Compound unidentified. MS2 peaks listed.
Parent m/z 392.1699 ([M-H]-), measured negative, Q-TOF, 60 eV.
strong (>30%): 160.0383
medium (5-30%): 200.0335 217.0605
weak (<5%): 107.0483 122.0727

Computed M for [M-H]-: 392.1699 + 1.0073 = 393.1772
formula_candidates=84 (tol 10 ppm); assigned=C19H22F3N5O; error=-1.2 ppm; rdbe=10
Sub-formulas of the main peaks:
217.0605 C9H8F3N2O-, loss of C10H13N3
200.0335 C9H5F3NO-, loss of C10H16N4
160.0383 C7H5F3N-, loss of C12H16N4O
122.0727 C6H8N3-, loss of C13H13F3N2O
Suggested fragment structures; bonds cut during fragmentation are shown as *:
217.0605 *N(*)CC(=O)Nc1cccc(C(F)(F)F)c1
200.0335 *CC(=O)Nc1cccc(C(F)(F)F)c1
160.0383 *Nc1cccc(C(F)(F)F)c1
122.0727 *C(*)c1nncn1C1CC1
On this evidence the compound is 2-[3-(4-cyclopropyl-4H-1,2,4-triazol-3-yl)piperidin-1-yl]-N-[3-(trifluoromethyl)phenyl]acetamide (C19H22F3N5O), SMILES N1(CC(=O)Nc2cccc(C(F)(F)F)c2)CCCC(c2nncn2C2CC2)C1.
